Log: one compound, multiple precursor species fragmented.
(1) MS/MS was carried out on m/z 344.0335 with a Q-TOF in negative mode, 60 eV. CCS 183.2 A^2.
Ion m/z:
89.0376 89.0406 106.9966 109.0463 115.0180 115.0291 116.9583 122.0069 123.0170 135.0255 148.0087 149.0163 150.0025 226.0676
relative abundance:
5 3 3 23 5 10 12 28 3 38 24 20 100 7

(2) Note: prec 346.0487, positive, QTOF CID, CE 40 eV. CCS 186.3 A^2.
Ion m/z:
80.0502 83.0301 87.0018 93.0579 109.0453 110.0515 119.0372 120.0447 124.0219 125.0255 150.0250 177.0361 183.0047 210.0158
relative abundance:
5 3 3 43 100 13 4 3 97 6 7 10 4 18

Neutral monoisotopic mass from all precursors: 345.0408 from 344.0335 as [M-H]-, 345.0414 from 346.0487 as [M+H]+.
formula	C16H12FN3OS2
fragments	from the [M+H]+ precursor, 210.0158 C8H8N3S2+, 124.0219 C6H6NS+, 120.0447 C7H6NO+, 119.0372 C7H5NO+, 109.0453 C7H6F+
smiles	O=C(Cc1ccc(F)cc1)Nc1ccc(Sc2nncs2)cc1
name	2-(4-fluorophenyl)-N-[4-(1,3,4-thiadiazol-2-ylsulfanyl)phenyl]acetamide
